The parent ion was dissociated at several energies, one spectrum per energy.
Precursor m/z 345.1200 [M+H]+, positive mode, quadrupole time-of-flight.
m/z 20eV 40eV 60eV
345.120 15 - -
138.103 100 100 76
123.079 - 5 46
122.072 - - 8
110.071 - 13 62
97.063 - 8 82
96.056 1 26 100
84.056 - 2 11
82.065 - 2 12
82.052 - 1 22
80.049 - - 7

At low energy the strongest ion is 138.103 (C7H12N3+), but at high energy 96.056 (C4H6N3+) outgrows it.
Fragments: 138.103 C7H12N3+; 96.056 C4H6N3+; 84.056 C3H6N3+
Formula: C14H18F2N4O2S
Smiles: Cc1nnc(C(NS(=O)(=O)c2cc(C)c(F)cc2F)C(C)C)[nH]1
